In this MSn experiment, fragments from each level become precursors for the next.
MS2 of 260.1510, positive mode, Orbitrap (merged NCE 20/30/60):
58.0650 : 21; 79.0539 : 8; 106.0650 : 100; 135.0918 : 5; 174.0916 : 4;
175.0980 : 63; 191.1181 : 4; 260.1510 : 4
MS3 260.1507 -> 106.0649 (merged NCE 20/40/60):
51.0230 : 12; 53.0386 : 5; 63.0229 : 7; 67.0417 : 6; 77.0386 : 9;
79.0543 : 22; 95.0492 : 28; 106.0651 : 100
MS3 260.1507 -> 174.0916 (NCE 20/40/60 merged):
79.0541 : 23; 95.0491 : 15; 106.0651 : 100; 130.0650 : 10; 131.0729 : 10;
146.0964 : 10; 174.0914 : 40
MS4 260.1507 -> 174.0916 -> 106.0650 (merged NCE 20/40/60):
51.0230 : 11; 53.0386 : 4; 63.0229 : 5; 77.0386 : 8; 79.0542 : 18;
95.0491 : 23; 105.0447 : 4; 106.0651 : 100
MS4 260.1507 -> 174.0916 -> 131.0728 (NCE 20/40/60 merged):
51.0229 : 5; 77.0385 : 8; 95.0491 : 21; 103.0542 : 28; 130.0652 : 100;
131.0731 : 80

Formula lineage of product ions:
C13H18N5O+ -(C6H10N4O)-> C7H8N+
C13H18N5O+ -(C2H6N4)-> C11H12NO+ -(C4H4O)-> C7H8N+
C13H18N5O+ -(C2H6N4)-> C11H12NO+ -(C2H3O)-> C9H9N+
{"adduct": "[M+H]+", "formula": "C13H17N5O", "smiles": "CC(CN)C(=O)Nc1cccc(Cn2cncn2)c1"}
